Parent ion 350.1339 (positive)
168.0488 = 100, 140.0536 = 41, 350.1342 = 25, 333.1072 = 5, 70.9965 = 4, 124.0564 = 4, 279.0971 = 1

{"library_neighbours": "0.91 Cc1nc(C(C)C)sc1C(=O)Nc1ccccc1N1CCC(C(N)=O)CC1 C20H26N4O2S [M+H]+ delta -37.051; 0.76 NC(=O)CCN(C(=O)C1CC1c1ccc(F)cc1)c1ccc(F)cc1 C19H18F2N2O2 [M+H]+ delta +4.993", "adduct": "[M+H]+", "formula": "C17H20FN3O2S", "smiles": "CCCc1nc(C)c(C(=O)N(CCC(N)=O)c2ccc(F)cc2)s1", "name": "3-[N-(4-fluorophenyl)-1-(4-methyl-2-propyl-1,3-thiazol-5-yl)formamido]propanamide", "instrument": "Bruker timsTOF Pro 2", "collision_energy": "stepped 20/40/60 eV", "ccs": "179.6"}
